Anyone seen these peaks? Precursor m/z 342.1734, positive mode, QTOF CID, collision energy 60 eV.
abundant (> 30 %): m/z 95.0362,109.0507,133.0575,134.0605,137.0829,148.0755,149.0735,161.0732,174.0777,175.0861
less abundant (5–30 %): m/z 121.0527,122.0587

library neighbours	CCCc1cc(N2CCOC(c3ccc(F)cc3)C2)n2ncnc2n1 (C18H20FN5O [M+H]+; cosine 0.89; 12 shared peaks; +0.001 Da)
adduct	[M+H]+
formula	C18H20FN5O
smiles	CCCc1cc(N2CCOC(c3cccc(F)c3)C2)n2ncnc2n1
